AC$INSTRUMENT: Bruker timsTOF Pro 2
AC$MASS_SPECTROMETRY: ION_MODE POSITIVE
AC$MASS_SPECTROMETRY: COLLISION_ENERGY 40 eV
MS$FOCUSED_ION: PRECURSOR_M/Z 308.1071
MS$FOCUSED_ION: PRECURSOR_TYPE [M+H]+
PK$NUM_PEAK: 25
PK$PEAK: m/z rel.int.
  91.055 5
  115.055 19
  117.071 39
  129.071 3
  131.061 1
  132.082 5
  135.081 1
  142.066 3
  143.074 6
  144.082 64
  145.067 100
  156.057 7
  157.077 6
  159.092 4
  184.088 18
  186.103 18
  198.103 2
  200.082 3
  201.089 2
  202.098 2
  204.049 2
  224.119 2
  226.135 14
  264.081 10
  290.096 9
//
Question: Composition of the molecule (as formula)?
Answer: C14H17N3O3S
Question: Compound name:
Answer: 1-{[3-(2,3-dihydro-1H-inden-5-yl)-1H-1,2,4-triazol-5-yl]sulfonyl}propan-2-ol
Question: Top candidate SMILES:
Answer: CC(O)CS(=O)(=O)c1nc(-c2ccc3c(c2)CCC3)n[nH]1
